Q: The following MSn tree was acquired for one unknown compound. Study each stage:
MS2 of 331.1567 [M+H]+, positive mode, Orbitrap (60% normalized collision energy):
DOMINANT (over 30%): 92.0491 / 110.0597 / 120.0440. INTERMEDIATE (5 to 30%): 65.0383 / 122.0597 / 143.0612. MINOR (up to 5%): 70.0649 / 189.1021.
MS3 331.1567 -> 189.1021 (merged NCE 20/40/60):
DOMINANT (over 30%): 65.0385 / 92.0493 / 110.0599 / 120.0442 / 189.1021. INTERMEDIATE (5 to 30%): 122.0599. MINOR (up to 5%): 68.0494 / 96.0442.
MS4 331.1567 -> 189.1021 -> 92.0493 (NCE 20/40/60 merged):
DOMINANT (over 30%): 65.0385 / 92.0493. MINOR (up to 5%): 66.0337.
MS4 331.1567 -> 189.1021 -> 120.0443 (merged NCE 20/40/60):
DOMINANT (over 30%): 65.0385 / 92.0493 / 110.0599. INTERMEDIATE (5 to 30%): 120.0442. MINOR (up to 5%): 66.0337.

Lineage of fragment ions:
C17H20FN4O2+ -(C6H7FN2O)-> C11H13N2O+ -(C5H7NO)-> C6H6N+
C17H20FN4O2+ -(C6H7FN2O)-> C11H13N2O+ -(C4H7N)-> C7H6NO+
{"formula": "C17H19FN4O2", "smiles": "CCc1ncnc(OC2CCN(C(=O)c3cccnc3C)C2)c1F"}
